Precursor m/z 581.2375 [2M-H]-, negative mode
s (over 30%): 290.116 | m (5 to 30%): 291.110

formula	C14H17N3O4
precursor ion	C28H33N6O8-
fragments	290.116 C14H16N3O4-
rdbe	8
instrument	Bruker timsTOF Pro 2
collision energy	20 eV
ccs	243.1
